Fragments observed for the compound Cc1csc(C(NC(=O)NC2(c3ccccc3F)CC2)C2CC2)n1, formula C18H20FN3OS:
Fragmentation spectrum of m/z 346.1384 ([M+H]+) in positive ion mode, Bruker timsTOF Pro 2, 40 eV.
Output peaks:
112.0218 3 <C5H6NS+> / 119.0730 2 <C8H9N+> / 135.0609 3 <C9H8F+> / 137.0297 20 <C7H7NS+> / 150.0379 28 / 152.0535 100
CCS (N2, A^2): 177.0
